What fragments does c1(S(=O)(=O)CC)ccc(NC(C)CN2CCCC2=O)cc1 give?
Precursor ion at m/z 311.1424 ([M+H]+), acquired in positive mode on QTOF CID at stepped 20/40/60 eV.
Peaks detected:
69.034 = 68 (C4H5O+)
98.097 = 60 (C6H12N+)
126.092 = 999 (C7H12NO+)
311.143 = 69 (C15H23N2O3S+)
